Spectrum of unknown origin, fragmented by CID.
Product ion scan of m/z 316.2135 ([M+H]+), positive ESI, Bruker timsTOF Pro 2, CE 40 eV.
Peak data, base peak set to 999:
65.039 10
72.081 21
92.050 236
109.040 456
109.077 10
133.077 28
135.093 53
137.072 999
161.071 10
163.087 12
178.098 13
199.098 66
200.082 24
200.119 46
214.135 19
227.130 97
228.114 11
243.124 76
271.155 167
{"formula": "C17H25N5O", "smiles": "n1ccccc1CN(CCN(C)C)C(=O)c1cc(C)nn1CC"}
